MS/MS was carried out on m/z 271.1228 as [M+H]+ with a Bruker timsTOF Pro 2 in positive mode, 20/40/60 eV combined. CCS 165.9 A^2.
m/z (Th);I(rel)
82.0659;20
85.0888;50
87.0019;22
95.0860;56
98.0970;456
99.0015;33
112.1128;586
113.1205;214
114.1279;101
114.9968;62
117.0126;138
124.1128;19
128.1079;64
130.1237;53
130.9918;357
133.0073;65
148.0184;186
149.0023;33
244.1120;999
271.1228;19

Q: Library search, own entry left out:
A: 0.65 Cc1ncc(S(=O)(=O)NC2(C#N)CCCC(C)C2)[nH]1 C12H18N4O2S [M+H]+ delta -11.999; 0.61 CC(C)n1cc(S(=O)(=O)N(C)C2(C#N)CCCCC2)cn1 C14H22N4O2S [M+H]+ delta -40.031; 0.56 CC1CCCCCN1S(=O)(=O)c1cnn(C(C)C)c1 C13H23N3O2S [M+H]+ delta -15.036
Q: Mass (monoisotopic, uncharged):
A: 270.1150
Q: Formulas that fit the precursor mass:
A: C11H18N4O2S (+1.8 ppm), C8H19FN4O3S (-2.5 ppm), C13H19ClN2O2 (+7.5 ppm), C13H16F2N2O2 (-9.1 ppm); 21 CHNOPSFCl formulas within 10 ppm
Q: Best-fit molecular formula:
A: C11H18N4O2S
Q: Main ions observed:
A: 244.1120 C10H18N3O2S+, 112.1128 C7H14N+, 98.0970 C6H12N+
Q: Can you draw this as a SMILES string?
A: C(C#N)(CCC)(CCC)NS(=O)(=O)c1c[nH]cn1
Q: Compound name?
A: N-(1-cyano-1-propylbutyl)-1H-imidazole-4-sulfonamide
